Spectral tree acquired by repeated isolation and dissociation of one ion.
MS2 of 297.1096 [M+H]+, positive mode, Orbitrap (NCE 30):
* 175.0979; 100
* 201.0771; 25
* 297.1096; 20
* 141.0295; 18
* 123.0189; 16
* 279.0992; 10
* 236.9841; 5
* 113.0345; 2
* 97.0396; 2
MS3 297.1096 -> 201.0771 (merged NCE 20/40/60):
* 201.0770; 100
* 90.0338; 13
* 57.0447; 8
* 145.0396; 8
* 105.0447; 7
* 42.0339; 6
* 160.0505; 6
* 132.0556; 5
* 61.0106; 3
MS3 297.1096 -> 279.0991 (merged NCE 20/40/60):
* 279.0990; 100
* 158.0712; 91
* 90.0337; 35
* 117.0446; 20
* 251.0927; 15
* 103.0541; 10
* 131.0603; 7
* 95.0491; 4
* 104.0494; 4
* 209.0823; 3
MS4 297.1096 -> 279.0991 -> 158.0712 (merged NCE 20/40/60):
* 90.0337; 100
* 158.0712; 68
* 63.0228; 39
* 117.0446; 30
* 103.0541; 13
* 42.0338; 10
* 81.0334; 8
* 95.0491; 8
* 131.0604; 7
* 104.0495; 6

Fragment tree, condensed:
C14H13N6O2+ -(C4H4N2O)-> C10H9N4O+
C14H13N6O2+ -(H2O)-> C14H11N6O+ -(C5H3N3O)-> C9H8N3+
Formula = C14H12N6O2
Smiles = Cc1nc(-c2cccc(NC(=O)c3ccc(=O)[nH]n3)c2)n[nH]1
